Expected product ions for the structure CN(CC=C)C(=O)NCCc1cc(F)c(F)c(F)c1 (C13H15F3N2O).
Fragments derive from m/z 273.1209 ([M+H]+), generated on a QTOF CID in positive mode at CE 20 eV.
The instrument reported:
	70.0657   2 "C4H8N+"
	72.0811   61 "C4H10N+"
	98.0607   45 "C5H8NO+"
	159.0421   7 "C8H6F3+"
	273.1212   100 "C13H16F3N2O+"
